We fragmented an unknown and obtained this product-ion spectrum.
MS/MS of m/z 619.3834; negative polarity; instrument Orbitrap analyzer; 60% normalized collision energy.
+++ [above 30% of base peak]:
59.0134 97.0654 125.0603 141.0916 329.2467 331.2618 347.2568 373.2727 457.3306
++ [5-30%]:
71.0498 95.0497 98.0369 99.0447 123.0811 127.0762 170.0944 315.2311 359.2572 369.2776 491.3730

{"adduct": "[M-H]-", "formula": "C35H56O9", "smiles": "O=C(CC(=O)O)OC1CCC2(C)C(CCC3(C)C2CC(OC(C)=O)C2C3(C)CCC2(O)C(C)(O)CCC(O)C(=C)C)C1(C)C"}
